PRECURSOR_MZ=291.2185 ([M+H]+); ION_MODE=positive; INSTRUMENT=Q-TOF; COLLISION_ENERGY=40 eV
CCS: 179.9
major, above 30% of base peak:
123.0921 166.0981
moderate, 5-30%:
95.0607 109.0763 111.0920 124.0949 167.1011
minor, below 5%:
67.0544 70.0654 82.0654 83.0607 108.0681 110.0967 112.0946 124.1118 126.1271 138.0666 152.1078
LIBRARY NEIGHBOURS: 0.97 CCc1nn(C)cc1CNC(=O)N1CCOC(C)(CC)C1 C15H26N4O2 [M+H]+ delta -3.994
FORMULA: C16H26N4O
FRAGMENTS: 166.0981 C8H12N3O+, 123.0921 C7H11N2+, 111.0920 C6H11N2+, 110.0967 C7H12N+, 109.0763 C6H9N2+, 95.0607 C5H7N2+, 83.0607 C4H7N2+
SMILES: CCc1nn(C)cc1CNC(=O)N1CCCC(C2CC2)C1
